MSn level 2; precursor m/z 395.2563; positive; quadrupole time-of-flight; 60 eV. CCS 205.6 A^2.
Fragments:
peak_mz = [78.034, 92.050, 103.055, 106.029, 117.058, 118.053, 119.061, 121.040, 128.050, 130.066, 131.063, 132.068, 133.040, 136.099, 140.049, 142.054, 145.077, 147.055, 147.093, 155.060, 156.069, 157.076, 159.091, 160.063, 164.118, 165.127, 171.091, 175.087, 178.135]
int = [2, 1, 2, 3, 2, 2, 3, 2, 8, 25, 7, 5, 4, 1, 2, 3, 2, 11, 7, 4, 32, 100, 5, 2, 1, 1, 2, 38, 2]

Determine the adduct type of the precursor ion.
[M+H]+
Give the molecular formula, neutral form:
C22H30N6O
SMILES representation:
Cc1cc(N2CCN(C(=O)c3cccnc3N3CCCC3)CC2)nc(C(C)C)n1
